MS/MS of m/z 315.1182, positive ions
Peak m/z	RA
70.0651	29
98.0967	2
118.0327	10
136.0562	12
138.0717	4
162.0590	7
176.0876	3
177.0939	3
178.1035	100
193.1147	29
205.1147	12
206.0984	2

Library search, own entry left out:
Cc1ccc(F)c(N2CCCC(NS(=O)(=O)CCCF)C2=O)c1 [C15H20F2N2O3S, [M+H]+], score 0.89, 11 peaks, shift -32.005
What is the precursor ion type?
[M+H]+
Which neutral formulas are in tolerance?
C13H18N2O7 (-1.5 ppm), C14H19FN2O3S (+2.8 ppm), C9H15ClN10O (-3.1 ppm), C17H18N2O2S (+6.4 ppm), C11H15FN6O4 (-9.4 ppm); 52 CHNOPSFCl formulas within 10 ppm
What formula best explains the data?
C14H19FN2O3S
What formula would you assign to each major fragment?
205.1147 C12H14FN2+; 193.1147 C11H14FN2+; 178.1035 C11H13FN+; 136.0562 C8H7FN+; 70.0651 C4H8N+
Which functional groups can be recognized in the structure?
lactam; sulfonamide; benzene ring; aryl fluoride
Candidate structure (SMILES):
C1CCC(NS(=O)(=O)CC)C(=O)N1c1cc(C)ccc1F
Instrument:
Bruker timsTOF Pro 2
Collision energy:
40 eV
Collision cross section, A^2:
168.6
